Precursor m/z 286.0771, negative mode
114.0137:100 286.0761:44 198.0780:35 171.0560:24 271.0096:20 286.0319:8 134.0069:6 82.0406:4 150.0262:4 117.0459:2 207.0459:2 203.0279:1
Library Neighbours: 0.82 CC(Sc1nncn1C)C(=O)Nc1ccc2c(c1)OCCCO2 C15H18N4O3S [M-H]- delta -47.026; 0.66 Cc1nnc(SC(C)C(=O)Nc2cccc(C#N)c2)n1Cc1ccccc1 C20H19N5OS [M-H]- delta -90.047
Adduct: [M-H]-
Formula: C13H13N5OS
Smiles: N#Cc1ccc(NC(=O)C(C)Sc2nncn2C)cc1
Name: N-(4-cyanophenyl)-2-[(4-methyl-4H-1,2,4-triazol-3-yl)sulfanyl]propanamide
Instrument: Bruker timsTOF Pro 2
Collision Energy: 20 eV
Ccs: 175.9
